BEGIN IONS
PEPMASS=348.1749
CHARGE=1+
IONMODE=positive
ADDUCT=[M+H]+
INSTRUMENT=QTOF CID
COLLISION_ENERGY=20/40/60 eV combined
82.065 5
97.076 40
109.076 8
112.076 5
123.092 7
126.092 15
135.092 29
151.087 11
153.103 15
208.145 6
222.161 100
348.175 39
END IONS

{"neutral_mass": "347.1667", "fragments": "222.161 C12H20N3O+, 153.103 C8H13N2O+, 135.092 C8H11N2+, 126.092 C7H12NO+, 97.076 C5H9N2+", "formula": "C18H25N3O2S", "smiles": "n1c(C)cc(C)n1CC1CN(CCS(=O)c2ccccc2)CCO1"}
